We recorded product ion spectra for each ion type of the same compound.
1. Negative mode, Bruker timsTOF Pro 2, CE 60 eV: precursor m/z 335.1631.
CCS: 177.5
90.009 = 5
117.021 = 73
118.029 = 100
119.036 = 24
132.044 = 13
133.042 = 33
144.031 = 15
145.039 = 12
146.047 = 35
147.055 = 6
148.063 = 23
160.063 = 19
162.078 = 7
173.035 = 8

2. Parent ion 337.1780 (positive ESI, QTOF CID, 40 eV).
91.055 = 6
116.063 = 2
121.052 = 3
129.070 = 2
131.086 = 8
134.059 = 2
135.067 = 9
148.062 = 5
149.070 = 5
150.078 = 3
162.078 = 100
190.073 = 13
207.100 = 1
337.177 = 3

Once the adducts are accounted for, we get 336.1704 from 335.1631 as [M-H]-; 336.1707 from 337.1780 as [M+H]+.
Question: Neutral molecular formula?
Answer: C18H20N6O
Question: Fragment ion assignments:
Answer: from the [M-H]- precursor, 160.063 C7H6N5-, 148.063 C6H6N5-, 146.047 C6H4N5-, 119.036 C5H3N4-, 117.021 C5HN4-
Question: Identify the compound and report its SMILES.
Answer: CN(CC(=O)NCC1CC1c1ccccc1)c1ncnc2nc[nH]c12
Question: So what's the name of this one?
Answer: 2-[methyl(7H-purin-6-yl)amino]-N-[(2-phenylcyclopropyl)methyl]acetamide
